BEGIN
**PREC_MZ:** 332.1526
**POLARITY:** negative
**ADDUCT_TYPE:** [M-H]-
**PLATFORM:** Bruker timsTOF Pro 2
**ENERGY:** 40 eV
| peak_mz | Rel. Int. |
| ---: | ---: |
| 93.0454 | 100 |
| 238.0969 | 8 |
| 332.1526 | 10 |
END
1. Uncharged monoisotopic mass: 333.1590
2. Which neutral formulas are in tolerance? C19H19N5O (+2.8 ppm), C11H23N7O3S (+4.7 ppm), C14H25FN3O3P (-5.6 ppm), C11H26ClF2N5S (+10.0 ppm); 36 CHNOPSFCl formulas within 10 ppm
3. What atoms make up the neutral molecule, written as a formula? C19H19N5O
4. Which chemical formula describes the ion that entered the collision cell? C19H18N5O-
5. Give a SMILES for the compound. Cc1nnccc1C(=O)Nc1ccc(-c2cn3c(n2)CCCC3)cc1
